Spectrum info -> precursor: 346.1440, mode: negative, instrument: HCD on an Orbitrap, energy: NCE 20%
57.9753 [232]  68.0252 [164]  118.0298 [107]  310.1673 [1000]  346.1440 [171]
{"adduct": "[M+Cl]-", "formula": "C17H21N5O", "neutral_losses": "ClH (hydrogen chloride) to 310.1673", "smiles": "CC(C)C(Cn1ccnn1)NC(=O)Cn1ccc2ccccc21"}
